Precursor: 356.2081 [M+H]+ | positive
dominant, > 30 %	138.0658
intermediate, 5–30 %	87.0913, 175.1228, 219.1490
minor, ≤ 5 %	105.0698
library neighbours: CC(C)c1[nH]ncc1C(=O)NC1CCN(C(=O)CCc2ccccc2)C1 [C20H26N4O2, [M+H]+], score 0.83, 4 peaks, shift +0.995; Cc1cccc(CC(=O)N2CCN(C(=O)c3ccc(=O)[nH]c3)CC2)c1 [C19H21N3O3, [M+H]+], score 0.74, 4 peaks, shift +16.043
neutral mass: 355.2008
candidate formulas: C19H25N5O2 (0.0 ppm), C11H27ClFN9O (-0.8 ppm), C19H33NOS2 (+1.3 ppm), C14H28F3N5S (-2.6 ppm); 16 CHNOPSFCl formulas within 5 ppm
formula: C19H25N5O2
smiles: c1(CC(=O)N2CCN(C(=O)Nc3cc(C)nn3C)CC2)ccc(C)cc1
instrument: Orbitrap ID-X
collision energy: 30% (normalized)
